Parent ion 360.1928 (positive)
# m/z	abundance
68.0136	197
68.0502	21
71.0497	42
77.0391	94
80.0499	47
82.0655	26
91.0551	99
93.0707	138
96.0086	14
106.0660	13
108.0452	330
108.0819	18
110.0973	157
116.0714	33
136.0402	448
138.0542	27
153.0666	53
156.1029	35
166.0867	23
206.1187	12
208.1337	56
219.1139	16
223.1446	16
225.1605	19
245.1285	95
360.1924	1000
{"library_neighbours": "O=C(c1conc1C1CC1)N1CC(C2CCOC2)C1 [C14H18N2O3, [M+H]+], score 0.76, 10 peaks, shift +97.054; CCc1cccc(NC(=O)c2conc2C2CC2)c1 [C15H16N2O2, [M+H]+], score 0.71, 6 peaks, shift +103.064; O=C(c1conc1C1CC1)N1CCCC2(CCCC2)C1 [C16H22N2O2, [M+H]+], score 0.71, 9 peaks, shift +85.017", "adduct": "[M+H]+", "formula": "C19H25N3O4", "precursor_ion": "C19H26N3O4+", "fragments": "136.0402 C7H6NO2+; 110.0973 C7H12N+; 108.0452 C6H6NO+; 93.0707 C7H9+; 68.0136 C3H2NO+", "rdbe": "9", "smiles": "COC1(C(=O)NC2CC3CCC(C2)N3C(=O)c2conc2C2CC2)CC1", "instrument": "Bruker timsTOF Pro 2", "collision_energy": "20/40/60 eV combined", "ccs": "190.4"}
